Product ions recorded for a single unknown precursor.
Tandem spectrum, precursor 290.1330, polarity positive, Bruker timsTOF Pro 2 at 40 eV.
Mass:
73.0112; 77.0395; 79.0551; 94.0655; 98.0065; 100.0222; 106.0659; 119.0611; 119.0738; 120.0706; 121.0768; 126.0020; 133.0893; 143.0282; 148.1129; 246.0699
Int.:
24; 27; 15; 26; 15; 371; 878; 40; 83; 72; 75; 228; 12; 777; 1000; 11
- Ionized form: [M+H]+
- Predicted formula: C15H19N3OS
- Inferred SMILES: CCCNc1ccc(CNC(=O)c2scnc2C)cc1
